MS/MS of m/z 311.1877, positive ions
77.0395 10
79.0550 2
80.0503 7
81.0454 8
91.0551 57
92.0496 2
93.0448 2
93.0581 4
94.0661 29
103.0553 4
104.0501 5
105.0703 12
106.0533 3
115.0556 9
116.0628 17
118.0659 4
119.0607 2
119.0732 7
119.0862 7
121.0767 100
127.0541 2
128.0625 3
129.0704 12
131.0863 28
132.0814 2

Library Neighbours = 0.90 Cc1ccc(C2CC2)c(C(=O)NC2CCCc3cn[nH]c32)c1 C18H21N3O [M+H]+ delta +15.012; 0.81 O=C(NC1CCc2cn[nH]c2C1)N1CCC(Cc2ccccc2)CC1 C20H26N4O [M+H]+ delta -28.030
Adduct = [M+H]+
Formula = C18H22N4O
Fragments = 121.0767 C7H9N2+, 94.0661 C6H8N+, 91.0551 C7H7+
Diagnostic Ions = 91.0551 = benzyl/tropylium, 77.0395 = phenyl
Smiles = CC1c2ccccc2CCN1C(=O)NC1CCc2cn[nH]c2C1
Instrument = Bruker timsTOF Pro 2
Collision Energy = 60 eV
Ccs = 178.0
